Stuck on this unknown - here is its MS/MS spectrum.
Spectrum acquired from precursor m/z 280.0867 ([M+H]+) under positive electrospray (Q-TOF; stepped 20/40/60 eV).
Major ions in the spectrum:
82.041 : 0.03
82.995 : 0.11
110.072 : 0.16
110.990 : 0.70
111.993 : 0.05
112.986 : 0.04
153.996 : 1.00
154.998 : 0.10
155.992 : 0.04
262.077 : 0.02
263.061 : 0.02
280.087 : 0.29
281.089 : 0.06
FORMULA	C11H13N5O2S
SMILES	CCn1ncnc1CNC(=O)c1ccc(C(N)=O)s1
